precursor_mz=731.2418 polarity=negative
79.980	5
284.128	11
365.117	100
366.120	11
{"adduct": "[2M-H]-", "formula": "C17H22N2O5S", "rdbe": "8", "smiles": "CCCOc1ccc(CNC(=O)c2cc(S(N)(=O)=O)oc2C)c(C)c1", "name": "2-methyl-N-[(2-methyl-4-propoxyphenyl)methyl]-5-sulfamoylfuran-3-carboxamide", "instrument": "Bruker timsTOF Pro 2", "collision_energy": "20/40/60 eV combined", "ccs": "262.3"}
